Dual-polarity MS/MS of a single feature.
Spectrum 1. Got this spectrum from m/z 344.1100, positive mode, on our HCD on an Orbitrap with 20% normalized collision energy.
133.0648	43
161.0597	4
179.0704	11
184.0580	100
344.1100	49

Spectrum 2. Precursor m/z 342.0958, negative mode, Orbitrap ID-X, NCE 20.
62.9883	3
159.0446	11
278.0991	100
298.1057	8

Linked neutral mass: 343.1027 from 344.1100 as [M+H]+; 343.1031 from 342.0958 as [M-H]-
1. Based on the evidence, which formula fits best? C16H16F3NO4
2. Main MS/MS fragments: from the [M+H]+ precursor, 184.0580 C6H9F3NO2+; 161.0597 C10H9O2+; 133.0648 C9H9O+
3. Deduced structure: O=C(C1COc2ccccc2C1)N1CCC(C(=O)O)(C(F)(F)F)C1
